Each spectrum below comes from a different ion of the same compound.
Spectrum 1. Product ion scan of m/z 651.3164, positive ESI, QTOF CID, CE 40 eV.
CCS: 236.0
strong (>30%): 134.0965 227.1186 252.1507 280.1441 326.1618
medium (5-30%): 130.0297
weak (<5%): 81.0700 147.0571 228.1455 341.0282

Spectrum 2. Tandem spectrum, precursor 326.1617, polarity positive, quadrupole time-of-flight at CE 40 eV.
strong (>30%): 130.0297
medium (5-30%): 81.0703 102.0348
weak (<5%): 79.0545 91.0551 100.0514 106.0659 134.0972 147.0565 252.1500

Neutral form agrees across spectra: 325.1546 from 651.3164 as [2M+H]+; 325.1544 from 326.1617 as [M+H]+.
formula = C17H19N5O2
fragments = from the [M+H]+ precursor, 147.0565 C8H7N2O+, 134.0972 C9H12N+, 130.0297 C8H4NO+, 102.0348 C7H4N+, 81.0703 C6H9+
smiles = C1CCCC(NC(=O)c2cccc(C#N)c2)C1n1cc(CO)nn1
